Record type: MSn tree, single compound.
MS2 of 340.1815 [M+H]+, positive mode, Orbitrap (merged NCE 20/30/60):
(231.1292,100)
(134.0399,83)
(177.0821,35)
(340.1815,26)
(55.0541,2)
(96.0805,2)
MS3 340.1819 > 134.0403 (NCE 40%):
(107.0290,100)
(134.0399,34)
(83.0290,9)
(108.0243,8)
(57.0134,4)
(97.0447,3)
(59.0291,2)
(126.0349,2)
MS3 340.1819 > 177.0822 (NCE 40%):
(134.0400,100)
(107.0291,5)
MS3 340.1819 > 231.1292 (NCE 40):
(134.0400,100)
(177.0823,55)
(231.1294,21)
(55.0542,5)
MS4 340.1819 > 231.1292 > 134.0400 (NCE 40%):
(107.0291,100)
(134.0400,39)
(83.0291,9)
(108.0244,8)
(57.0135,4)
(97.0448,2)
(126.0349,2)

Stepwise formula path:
C20H23FN3O+ -(C12H18N2O)-> C8H5FN+
C20H23FN3O+ -(C10H13NO)-> C10H10FN2+
C20H23FN3O+ -(C6H7NO)-> C14H16FN2+ -(C6H11N)-> C8H5FN+
- Formula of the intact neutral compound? C20H22FN3O
- Molecular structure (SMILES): Cc1cc(OCC2CCCN(Cc3ccc(C#N)cc3F)C2)ccn1
